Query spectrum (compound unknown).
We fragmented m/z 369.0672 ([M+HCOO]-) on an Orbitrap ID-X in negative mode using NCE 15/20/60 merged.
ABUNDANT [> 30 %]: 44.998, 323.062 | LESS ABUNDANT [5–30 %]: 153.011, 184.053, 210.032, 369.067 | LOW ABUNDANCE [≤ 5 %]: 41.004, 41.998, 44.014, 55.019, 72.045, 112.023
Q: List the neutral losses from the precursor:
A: CH2O2 (formic acid from the adduct) to 323.062
Q: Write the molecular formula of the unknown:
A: C15H17ClN2O2S
Q: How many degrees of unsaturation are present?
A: 8
Q: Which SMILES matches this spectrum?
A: O=C(NCCC(O)c1cccc(Cl)c1)NCc1cccs1
